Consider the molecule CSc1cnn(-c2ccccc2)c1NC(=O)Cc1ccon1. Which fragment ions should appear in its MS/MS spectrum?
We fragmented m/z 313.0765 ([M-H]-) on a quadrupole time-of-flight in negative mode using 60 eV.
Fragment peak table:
tall [> 30 %] | 68.014 [C3H2NO-]; 95.978; 117.045
medium [5–30 %] | 69.975; 82.030 [C4H4NO-]; 96.987; 97.994; 161.018; 189.037; 215.019
short [≤ 5 %] | 138.984; 165.015
CCS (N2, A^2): 170.3
